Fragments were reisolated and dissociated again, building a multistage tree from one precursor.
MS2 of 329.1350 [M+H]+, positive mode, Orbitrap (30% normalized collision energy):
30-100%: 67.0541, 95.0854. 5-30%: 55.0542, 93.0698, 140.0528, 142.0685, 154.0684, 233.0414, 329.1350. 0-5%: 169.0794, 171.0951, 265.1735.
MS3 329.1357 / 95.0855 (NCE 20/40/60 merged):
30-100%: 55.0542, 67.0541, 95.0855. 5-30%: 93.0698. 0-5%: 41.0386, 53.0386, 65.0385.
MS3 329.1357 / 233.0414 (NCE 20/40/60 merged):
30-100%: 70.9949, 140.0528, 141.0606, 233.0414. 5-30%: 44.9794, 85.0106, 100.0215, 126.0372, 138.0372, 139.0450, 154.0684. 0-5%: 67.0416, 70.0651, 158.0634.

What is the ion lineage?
C15H25N2O2S2+, minus C8H14N2O2S2 gives C7H11+
C15H25N2O2S2+, minus C7H12 gives C8H13N2O2S2+
formula: C15H24N2O2S2
smiles: CC(C)c1nc(CCNS(=O)(=O)CC2CC3(CC3)C2)cs1
